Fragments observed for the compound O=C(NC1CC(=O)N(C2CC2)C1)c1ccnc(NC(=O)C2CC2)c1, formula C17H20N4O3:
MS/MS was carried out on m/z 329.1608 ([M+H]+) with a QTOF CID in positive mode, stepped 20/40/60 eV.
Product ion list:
ProductMz = 68.050 96.082 121.040 124.076 134.072 138.067 189.067 206.093 261.135 329.162
relative abundance = 5 46 5 100 5 19 6 24 33 67
Ion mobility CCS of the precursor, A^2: 191.3
